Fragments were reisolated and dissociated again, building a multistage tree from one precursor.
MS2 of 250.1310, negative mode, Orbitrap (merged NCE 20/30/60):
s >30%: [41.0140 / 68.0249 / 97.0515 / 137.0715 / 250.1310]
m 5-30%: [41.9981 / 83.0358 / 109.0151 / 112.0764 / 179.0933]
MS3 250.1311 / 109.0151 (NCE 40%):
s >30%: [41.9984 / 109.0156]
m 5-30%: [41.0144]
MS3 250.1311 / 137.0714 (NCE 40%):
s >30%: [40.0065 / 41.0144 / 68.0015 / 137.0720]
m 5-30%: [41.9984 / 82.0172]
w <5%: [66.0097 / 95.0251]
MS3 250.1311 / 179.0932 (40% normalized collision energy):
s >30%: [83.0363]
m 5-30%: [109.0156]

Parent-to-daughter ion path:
C11H16N5O2-, minus C8H15NO gives C3HN4O-
C11H16N5O2-, minus C3H5NO gives C8H11N4O-
Adduct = [M-H]-
Formula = C11H17N5O2
Smiles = CNC(=O)Cn1cnc(NC(=O)CCC2CC2)n1
